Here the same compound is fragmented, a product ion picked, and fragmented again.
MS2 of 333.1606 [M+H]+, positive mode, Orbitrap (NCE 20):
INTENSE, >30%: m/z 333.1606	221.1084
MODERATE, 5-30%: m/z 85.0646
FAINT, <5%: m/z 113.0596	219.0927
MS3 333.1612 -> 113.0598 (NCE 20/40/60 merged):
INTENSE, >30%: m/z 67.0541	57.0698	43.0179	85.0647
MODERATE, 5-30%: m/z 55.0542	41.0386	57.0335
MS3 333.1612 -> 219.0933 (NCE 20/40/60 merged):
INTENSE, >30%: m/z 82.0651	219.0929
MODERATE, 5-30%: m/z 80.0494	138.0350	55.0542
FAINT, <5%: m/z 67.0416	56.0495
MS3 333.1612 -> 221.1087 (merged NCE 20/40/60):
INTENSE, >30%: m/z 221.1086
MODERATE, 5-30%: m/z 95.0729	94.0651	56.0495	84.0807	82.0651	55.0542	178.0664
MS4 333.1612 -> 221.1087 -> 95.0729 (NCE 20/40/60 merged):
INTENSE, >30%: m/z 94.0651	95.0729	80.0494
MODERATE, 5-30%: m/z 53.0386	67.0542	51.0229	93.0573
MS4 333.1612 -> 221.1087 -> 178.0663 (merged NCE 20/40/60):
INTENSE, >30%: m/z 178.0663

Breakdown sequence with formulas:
C18H22FN2O3+ -(C12H13FN2O)-> C6H9O2+
C18H22FN2O3+ -(C6H10O2)-> C12H12FN2O+
C18H22FN2O3+ -(C6H8O2)-> C12H14FN2O+ -(C6H5FNO)-> C6H9N+
C18H22FN2O3+ -(C6H8O2)-> C12H14FN2O+ -(C2H5N)-> C10H9FNO+
Empirical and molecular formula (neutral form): C18H21FN2O3. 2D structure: O=C(C1CCCOC1)N1CCC(c2noc3cc(F)ccc23)CC1.
